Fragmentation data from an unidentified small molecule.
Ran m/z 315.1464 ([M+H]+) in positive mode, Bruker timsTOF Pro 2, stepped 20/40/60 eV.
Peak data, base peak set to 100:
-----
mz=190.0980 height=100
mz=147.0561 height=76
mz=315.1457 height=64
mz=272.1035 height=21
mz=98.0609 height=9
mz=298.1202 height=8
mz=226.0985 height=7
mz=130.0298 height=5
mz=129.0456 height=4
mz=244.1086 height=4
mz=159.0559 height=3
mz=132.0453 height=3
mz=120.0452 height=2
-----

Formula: C16H18N4O3
Smiles: C(=O)(C1CC(=O)N(C)C1)N(C)Cc1nc2ccccc2c(=O)[nH]1
